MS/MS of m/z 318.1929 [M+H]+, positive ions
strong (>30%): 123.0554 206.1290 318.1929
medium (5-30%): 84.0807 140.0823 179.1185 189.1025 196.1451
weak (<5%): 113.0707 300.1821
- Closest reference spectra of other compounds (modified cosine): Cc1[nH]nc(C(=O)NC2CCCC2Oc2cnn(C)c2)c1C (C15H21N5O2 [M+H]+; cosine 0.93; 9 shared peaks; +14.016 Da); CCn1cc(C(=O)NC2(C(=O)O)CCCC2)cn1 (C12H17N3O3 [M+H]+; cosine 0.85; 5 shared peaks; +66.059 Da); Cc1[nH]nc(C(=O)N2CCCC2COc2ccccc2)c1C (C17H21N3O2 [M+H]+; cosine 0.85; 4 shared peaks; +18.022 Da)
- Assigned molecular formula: C16H23N5O2
- Proposed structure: C1CCC(NC(=O)c2n[nH]c(C)c2C)C1Oc1cnn(CC)c1
- Instrument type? Bruker timsTOF Pro 2
- Energy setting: 20 eV
- CCS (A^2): 177.8
